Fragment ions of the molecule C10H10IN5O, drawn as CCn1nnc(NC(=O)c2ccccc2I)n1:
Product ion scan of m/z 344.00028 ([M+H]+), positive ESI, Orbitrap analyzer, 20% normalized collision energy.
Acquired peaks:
(105.03307,2) [C7H5O+] (140.05639,6) [C4H6N5O+] (216.08780,4) [C10H10N5O+] (230.92999,55) [C7H4IO+] (241.94598,7) (297.98349,7) (315.96879,3) [C8H7IN5O+] (325.98931,30) [C10H9IN5+] (343.99982,100) [C10H11IN5O+]
